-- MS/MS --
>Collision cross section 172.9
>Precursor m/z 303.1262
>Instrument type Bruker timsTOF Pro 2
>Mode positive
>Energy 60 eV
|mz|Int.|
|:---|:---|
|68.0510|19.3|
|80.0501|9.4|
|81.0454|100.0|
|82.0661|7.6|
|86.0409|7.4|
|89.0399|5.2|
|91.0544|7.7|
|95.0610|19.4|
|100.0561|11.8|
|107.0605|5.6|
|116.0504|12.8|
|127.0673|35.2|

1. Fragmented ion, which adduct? [M+H]+
2. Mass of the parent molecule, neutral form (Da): 302.1179
3. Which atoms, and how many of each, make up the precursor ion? C15H16FN4O2+
4. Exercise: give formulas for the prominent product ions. 127.0673 C6H8FN2+; 107.0605 C6H7N2+; 91.0544 C7H7+
5. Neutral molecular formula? C15H15FN4O2
6. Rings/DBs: 10
7. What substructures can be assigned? benzene ring, pyrazole
8. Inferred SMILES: Cc1ccccc1-c1noc(=O)n1Cc1cnn(CCF)c1
